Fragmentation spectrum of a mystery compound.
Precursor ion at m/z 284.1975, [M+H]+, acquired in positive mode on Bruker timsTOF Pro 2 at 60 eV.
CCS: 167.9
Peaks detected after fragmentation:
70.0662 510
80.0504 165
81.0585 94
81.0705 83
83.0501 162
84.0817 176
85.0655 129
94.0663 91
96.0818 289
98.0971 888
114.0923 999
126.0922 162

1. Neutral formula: C14H25N3O3
2. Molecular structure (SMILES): CC1CCC(C(N)=O)CN1C(=O)CNCC1CCCO1
3. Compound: 6-methyl-1-(2-{[(oxolan-2-yl)methyl]amino}acetyl)piperidine-3-carboxamide
